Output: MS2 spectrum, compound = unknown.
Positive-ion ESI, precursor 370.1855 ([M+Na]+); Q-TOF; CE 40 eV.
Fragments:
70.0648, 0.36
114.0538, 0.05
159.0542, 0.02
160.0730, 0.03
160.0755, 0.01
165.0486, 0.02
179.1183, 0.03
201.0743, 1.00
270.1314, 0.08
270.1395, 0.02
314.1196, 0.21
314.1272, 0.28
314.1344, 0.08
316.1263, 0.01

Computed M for [M+Na]+: 370.1855 - 22.9892 = 347.1963
Candidate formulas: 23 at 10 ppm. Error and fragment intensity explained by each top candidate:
C17H25N5O3 +1.6 ppm, 86%
C11H26N9O2P +4.5 ppm, 86%
C16H29NO7 +5.4 ppm, 80%
C12H23F2N9O -8.9 ppm, 83%
Coverage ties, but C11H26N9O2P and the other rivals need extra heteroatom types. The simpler C17H25N5O3 is right (+1.6 ppm; RDBE 8).
Candidate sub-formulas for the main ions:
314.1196 C13H17N5NaO3+, loss of butene (C4H8)
270.1314 C12H17N5NaO+, loss of C5H8O2 (Boc group as isobutene + CO2)
201.0743 C8H10N4NaO+, loss of C9H15NO2
114.0538 C5H8NO2+, loss of C12H17N4NaO
70.0648 C4H8N+, loss of C13H17N4NaO3
Pieces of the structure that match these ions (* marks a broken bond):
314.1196 *OC(=O)NC1(c2noc(Cn3nc(C)cc3C)n2)CCC1
270.1314 *NC1(c2noc(Cn3nc(C)cc3C)n2)CCC1
201.0743 *c1noc(Cn2nc(C)cc2C)n1
114.0538 *NC(=O)OC(C)(C)C
The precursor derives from tert-butyl N-(1-{5-[(3,5-dimethyl-1H-pyrazol-1-yl)methyl]-1,2,4-oxadiazol-3-yl}cyclobutyl)carbamate (C17H25N5O3), SMILES Cc1cc(C)n(Cc2nc(C3(NC(=O)OC(C)(C)C)CCC3)no2)n1.
